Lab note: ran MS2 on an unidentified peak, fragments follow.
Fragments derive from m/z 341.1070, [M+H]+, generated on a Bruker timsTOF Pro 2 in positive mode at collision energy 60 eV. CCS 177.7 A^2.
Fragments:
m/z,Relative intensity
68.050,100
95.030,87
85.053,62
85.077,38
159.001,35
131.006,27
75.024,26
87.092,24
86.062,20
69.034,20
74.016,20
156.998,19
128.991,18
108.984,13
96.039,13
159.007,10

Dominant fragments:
159.001 C7H5ClFO+, 131.006 C6H5ClF+, 95.030 C6H4F+, 87.092 C4H11N2+, 86.062 C4H8NO+, 85.077 C4H9N2+, 85.053 C4H7NO+, 68.050 C4H6N+
Predicted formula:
C16H18ClFN2O3
What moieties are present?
amide, benzene ring, piperazine, aryl fluoride, aryl chloride
Best-matching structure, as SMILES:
O=C(COc1cccc(Cl)c1F)N1CCN(C(=O)C2CC2)CC1
